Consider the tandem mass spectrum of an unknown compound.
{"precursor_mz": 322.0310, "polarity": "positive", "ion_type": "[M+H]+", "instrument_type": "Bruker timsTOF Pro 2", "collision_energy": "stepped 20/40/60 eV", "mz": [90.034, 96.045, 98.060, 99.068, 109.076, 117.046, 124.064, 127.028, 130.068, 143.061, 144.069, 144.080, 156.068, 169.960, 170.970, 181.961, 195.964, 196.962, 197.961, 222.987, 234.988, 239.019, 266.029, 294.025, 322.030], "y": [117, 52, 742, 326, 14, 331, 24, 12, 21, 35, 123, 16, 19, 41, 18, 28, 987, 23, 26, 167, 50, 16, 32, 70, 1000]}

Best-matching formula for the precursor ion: C12H13BrN5O+. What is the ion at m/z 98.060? C5H8NO+. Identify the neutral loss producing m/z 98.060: C7H5BrN4. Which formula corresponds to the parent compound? C12H12BrN5O. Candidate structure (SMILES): CN1CCC(n2cc(-c3cncc(Br)c3)nn2)C1=O.
